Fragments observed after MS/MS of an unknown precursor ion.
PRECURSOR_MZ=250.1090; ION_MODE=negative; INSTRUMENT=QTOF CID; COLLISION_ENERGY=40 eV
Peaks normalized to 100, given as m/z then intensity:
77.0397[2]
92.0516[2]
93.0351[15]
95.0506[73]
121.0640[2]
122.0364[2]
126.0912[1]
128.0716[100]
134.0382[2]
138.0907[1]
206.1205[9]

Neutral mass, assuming [M-H]-: 250.1090 + 1.0073 = 251.1163 Da.
9 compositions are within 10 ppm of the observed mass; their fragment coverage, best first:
C13H17NO4 +2.1 ppm, 100%
C7H18N5O3P +6.2 ppm, 95%
C11H14FN5O -7.8 ppm, 95%
Alternative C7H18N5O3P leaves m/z 206.1205 unexplained; C13H17NO4 annotates it as C12H16NO2-.
C13H17NO4 explains the most fragment signal, so it is taken as the formula (+2.1 ppm, 6 rings plus double bonds).
My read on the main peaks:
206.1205 C12H16NO2-, loss of carbon dioxide (CO2)
128.0716 C6H10NO2-, loss of C7H6O2
95.0506 C6H7O-, loss of C7H9NO3
93.0351 C6H5O-, loss of C7H11NO3
Rough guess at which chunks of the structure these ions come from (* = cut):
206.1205 *C1CCN(C(=O)CCc2ccco2)CC1
128.0716 *N1CCC(C(=O)O)CC1
95.0506 *CCc1ccco1
93.0351 *CCc1ccco1
This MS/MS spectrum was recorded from c1ccc(CCC(=O)N2CCC(C(=O)O)CC2)o1, which has the formula C13H17NO4.
